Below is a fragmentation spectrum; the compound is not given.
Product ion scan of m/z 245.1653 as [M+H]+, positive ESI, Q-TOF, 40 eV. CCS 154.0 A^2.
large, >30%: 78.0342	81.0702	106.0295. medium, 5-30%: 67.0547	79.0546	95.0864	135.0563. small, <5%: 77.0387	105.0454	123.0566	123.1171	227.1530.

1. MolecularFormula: C15H20N2O
2. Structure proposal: O=C(c1ccccn1)N1CCCC2CCCCC21
